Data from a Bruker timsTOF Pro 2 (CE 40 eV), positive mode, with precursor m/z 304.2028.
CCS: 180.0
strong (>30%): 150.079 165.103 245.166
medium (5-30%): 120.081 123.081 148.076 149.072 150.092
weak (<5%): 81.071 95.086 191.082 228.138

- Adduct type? [M+H]+
- Possible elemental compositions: C10H25N9S (+0.5 ppm), C17H25N3O2 (+2.8 ppm), C12H25F4N3O (+7.1 ppm); 11 CHNOPSFCl formulas within 10 ppm
- Which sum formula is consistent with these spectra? C17H25N3O2
- Which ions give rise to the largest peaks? 245.166 C15H21N2O+; 165.103 C9H13N2O+; 150.092 C9H12NO+; 150.079 C8H10N2O+; 149.072 C8H9N2O+; 148.076 C9H10NO+; 123.081 C8H11O+; 120.081 C8H10N+
- Proposed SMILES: CC(C)c1ccc(C(=O)NC2(CC(N)=O)CCCCC2)cn1
